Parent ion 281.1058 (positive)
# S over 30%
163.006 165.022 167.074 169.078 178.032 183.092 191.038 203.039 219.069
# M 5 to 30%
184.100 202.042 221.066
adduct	[M+H]+
candidate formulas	C11H20O6S (+1.7 ppm), C14H17ClN2O2 (+2.4 ppm), C7H13F5N4O2 (+9.5 ppm); 32 CHNOPSFCl formulas within 10 ppm
formula	C14H17ClN2O2
precursor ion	C14H18ClN2O2+
smiles	N#Cc1cccc(Cl)c1N1CCCC(OCCO)C1
instrument	Bruker timsTOF Pro 2
collision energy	40 eV
ccs	156.3
